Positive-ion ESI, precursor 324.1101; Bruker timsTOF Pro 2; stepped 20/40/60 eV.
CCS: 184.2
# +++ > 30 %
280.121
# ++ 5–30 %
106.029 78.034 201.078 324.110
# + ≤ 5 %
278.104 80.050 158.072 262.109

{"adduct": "[M+H]+", "neutral_mass": "323.1018", "precursor_ion": "C16H14N5O3+", "fragments": "280.121 C15H14N5O+; 278.104 C15H12N5O+; 201.078 C10H9N4O+; 158.072 C9H8N3+; 106.029 C6H4NO+; 80.050 C5H6N+; 78.034 C5H4N+", "neutral_losses": "CO2 (carbon dioxide) to 280.121, CH2O2 (formic acid (or H2O + CO)) to 278.104", "formula": "C16H13N5O3", "rdbe": "13", "groups": "carboxylic acid, amide, benzene ring, pyridine", "smiles": "Cc1nc(-c2cccc(NC(=O)c3ccc(C(=O)O)nc3)c2)n[nH]1"}
